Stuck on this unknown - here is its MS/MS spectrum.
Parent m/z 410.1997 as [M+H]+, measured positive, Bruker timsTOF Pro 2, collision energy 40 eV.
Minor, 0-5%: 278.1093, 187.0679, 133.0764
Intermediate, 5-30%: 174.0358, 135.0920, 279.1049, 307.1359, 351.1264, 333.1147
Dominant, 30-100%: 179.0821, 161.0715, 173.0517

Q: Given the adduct [M+H]+, what is the neutral mass? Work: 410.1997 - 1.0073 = 409.1924 Da.
Formula: C22H24FN5O2, +2.5 ppm, RDBE 13 (one of 89 candidates at 10 ppm).
MS2 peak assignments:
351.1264 C19H16FN4O2+, loss of C3H9N
333.1147 C19H14FN4O+, loss of C3H11NO
307.1359 C18H16FN4+, loss of C4H9NO2
279.1049 C16H12FN4+, loss of C6H13NO2
174.0358 C10H5FNO+, loss of C12H20N4O
173.0517 C10H6FN2+, loss of C12H19N3O2
135.0920 C8H11N2+, loss of C14H14FN3O2
Substructure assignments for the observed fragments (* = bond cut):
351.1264 *C(=O)c1cnn2c1CC(CNC(=O)c1cc(F)cc3cccnc13)CC2
174.0358 *C(=O)c1cc(F)cc2cccnc12
135.0920 *CC1CCn2ncc(*)c2C1
Spectrum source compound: CC(C)NC(=O)c1cnn2c1CC(CNC(=O)c1cc(F)cc3cccnc13)CC2, C22H24FN5O2.
